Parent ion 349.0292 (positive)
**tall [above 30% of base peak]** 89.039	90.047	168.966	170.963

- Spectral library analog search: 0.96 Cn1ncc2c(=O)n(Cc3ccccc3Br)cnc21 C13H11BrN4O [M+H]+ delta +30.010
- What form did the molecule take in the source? [M+H]+
- Suggest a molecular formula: C14H13BrN4O2
- Looking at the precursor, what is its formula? C14H14BrN4O2+
- Compound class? Imidazopyrimidines
- Functional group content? benzene ring, imidazole, pyrimidine, aryl bromide
- Tentative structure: Cn1c(=O)c2c(ncn2Cc2ccccc2Br)n(C)c1=O
- Instrument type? Bruker timsTOF Pro 2
- Collision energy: 60 eV
- Collision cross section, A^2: 167.5
